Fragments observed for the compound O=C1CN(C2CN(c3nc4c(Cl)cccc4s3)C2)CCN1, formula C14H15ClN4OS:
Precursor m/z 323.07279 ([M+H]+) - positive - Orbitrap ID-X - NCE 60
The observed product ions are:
223.00946 9
212.98859 4
199.00899 4
196.99344 52
195.99846 4
169.98256 29
113.07078 8
111.09147 26
97.07577 8
85.07579 100
83.06012 5
82.06490 10
68.04924 4
58.06496 12
56.04932 40
44.04939 5
